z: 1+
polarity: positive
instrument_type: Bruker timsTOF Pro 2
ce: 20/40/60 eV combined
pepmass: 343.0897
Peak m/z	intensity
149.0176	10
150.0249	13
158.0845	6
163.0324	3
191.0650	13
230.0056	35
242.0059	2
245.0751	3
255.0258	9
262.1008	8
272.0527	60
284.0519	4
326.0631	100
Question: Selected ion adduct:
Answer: [M+H]+
Question: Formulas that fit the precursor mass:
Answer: C11H18ClF2N4O2P (+0.1 ppm), C13H18N4O3S2 (+1.1 ppm), C22H15O2P (+4.3 ppm), C12H21Cl2FN4S (-7.0 ppm); 103 CHNOPSFCl formulas within 10 ppm
Question: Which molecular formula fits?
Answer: C13H18N4O3S2
Question: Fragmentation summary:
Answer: 326.0631 C13H16N3O3S2+, 272.0527 C10H14N3O2S2+, 230.0056 C7H8N3O2S2+
Question: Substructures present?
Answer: amide, sulfonamide, thioether, benzene ring, imidazole
Question: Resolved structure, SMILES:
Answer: n1(CCC)c(SCCC(N)=O)nc2cc(S(N)(=O)=O)ccc21
